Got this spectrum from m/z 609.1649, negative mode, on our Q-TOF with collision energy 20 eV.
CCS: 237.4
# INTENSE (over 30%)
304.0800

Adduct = [2M-H]-
Formula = C16H13F2NO3
Precursor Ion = C32H25F4N2O6-
